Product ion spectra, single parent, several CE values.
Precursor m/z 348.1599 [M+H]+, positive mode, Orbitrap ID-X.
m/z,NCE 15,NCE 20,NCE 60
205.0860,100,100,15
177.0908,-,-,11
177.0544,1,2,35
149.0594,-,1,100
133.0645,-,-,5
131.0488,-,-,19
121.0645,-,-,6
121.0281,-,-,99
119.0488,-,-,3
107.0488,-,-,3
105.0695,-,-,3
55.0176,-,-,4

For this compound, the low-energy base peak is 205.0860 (C12H13O3+) and the high-energy base peak is 149.0594 (C9H9O2+).
FRAGMENTS	205.0860 C12H13O3+; 177.0908 C11H13O2+; 177.0544 C10H9O3+; 149.0594 C9H9O2+; 131.0488 C9H7O+; 121.0281 C7H5O2+
FORMULA	C22H21NO3
SMILES	CCOc1ccc(C(=O)CCC(=O)Nc2cccc3ccccc23)cc1
